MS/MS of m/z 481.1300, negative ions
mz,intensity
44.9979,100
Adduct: [M+HCOO]-
Formula: C20H25ClN4O3S
Name: 8-{[4-(4-CHLOROPHENYL)PIPERAZIN-1-YL]SULFONYL}-2-ETHYL-1H,2H,3H,4H,5H-PYRROLO[1,2-A][1,4]DIAZEPIN-1-ONE
Smiles: C1CN(c2ccc(Cl)cc2)CCN1S(=O)(=O)c1cc2n(c1)CCCN(CC)C2=O
Instrument: Orbitrap ID-X
Collision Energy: merged NCE 15/20/60
